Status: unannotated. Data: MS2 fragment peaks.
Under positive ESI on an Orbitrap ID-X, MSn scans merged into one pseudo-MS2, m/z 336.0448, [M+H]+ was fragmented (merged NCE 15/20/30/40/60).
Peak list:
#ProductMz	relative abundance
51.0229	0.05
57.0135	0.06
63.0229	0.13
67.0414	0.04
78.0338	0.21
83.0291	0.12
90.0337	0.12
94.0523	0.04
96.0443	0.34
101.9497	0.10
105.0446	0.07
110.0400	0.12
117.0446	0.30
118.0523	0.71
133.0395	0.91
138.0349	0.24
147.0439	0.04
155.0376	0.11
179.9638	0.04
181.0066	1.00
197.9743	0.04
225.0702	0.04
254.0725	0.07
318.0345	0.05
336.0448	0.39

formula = C14H10FN3O4S
smiles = c1c(F)ccc(NS(=O)(=O)c2c[nH]c3ncccc23)c1C(=O)O
